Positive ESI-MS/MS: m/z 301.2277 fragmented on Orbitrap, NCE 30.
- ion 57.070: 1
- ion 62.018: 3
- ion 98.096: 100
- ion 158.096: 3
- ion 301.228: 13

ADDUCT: [M+H]+
CANDIDATE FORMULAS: C19H28N2O (+0.9 ppm), C16H29FN2O2 (-2.9 ppm), C17H33O2P (-4.6 ppm); 4 CHNOPSFCl formulas within 5 ppm
FORMULA: C19H28N2O
SMILES: O=C(CCN1CCCCC1)Nc1ccc(C2CCCC2)cc1
